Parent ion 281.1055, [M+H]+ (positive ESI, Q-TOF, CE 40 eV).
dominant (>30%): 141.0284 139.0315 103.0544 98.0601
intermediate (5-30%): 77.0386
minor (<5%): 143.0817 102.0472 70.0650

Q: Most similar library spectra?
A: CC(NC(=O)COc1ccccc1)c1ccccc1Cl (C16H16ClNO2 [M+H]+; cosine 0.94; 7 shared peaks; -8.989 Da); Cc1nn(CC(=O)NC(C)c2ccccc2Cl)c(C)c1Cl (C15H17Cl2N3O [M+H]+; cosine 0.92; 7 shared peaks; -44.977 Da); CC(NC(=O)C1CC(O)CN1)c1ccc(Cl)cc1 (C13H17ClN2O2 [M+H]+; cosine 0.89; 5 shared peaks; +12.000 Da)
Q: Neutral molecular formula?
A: C14H17ClN2O2
Q: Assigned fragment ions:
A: 139.0315 C8H8Cl+, 103.0544 C8H7+, 98.0601 C5H8NO+, 77.0386 C6H5+, 70.0650 C4H8N+
Q: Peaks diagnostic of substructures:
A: 77.0386 = phenyl
Q: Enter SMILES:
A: CC(NC(=O)C1CCCC(=O)N1)c1ccccc1Cl
